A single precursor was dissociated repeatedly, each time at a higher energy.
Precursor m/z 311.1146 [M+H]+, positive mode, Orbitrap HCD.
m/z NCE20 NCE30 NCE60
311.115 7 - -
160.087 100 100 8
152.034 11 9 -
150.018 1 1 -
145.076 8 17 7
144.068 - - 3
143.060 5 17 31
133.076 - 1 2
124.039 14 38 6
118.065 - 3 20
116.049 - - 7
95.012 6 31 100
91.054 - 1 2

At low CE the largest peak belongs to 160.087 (C9H10N3+); by high CE, 95.012 (C5H3O2+) is largest.
1. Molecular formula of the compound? C16H14N4O3
2. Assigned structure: O=C(CNC(=O)c1ccco1)NN=Cc1c[nH]c2ccccc12
